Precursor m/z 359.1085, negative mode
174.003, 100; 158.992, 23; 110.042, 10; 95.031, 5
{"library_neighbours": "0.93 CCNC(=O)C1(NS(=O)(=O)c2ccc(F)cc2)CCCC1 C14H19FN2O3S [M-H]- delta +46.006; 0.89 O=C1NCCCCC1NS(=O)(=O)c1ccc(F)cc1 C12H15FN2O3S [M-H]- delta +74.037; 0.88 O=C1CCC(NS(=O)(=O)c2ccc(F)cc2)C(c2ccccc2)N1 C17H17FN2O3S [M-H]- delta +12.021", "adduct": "[M-H]-", "neutral_mass": "360.1155", "candidate_formulas": "C15H21FN2O5S (+0.7 ppm), C10H16F4N6O4 (-3.2 ppm), C13H27Cl2N2O3P (+5.9 ppm), C9H22Cl2N8O3 (-9.5 ppm); 107 CHNOPSFCl formulas within 10 ppm", "formula": "C15H21FN2O5S", "fragments": "174.003 C6H5FNO2S-; 158.992 C6H4FO2S-; 95.031 C6H4F-", "smiles": "O=C(CCCNS(=O)(=O)c1ccc(F)cc1)NC1(CO)CCOC1", "instrument": "Bruker timsTOF Pro 2", "collision_energy": "40 eV", "ccs": "177.8"}
